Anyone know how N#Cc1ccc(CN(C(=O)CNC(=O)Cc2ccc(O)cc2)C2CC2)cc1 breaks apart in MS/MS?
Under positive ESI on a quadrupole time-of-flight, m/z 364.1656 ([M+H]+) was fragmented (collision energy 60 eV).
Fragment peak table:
MODERATE [5-30%]:
77.040 89.039 91.055 119.050 136.076
MAJOR [30-100%]:
107.050 116.050
Ion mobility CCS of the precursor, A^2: 194.2
